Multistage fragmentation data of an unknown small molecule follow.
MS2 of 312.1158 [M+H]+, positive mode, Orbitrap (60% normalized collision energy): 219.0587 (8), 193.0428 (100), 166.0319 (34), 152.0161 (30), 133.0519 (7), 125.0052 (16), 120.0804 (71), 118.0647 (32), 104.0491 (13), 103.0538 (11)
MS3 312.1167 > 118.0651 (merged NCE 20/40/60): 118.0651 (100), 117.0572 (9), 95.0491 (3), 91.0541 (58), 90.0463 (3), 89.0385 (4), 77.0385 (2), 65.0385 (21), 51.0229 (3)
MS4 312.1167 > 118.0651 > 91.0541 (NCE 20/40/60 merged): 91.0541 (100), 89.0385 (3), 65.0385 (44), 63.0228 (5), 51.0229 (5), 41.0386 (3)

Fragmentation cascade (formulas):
C17H18N3OS+ -(C9H10N2OS)-> C8H8N+ -(CHN)-> C7H7+
FORMULA	C17H17N3OS
SMILES	Oc1ccc2nc(N3CCN(c4ccccc4)CC3)sc2c1
